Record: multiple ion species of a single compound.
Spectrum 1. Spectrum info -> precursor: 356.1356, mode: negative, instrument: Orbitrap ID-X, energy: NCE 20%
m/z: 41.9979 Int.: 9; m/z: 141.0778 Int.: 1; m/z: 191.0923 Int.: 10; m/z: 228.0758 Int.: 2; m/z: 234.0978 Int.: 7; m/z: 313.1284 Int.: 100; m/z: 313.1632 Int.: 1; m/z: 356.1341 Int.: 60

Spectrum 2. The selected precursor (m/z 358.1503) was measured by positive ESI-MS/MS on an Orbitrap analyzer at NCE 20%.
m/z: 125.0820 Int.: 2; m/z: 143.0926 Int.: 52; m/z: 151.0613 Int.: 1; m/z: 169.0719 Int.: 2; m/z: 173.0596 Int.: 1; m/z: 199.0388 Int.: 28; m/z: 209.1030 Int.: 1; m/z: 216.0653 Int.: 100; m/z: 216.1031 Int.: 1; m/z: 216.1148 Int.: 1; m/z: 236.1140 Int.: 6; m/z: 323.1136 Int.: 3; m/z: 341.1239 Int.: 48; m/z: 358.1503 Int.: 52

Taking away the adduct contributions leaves 357.1429 from 356.1356 as [M-H]-; 357.1430 from 358.1503 as [M+H]+.
Formula: C17H19N5O4
Fragments: from the [M+H]+ precursor, 341.1239 C17H17N4O4+; 236.1140 C10H14N5O2+; 216.0653 C12H10NO3+; 199.0388 C12H7O3+; 143.0926 C5H11N4O+
Smiles: CC1=C(C(N)=O)C(c2ccc3c(c2)OCO3)n2nc(CCCO)nc2N1
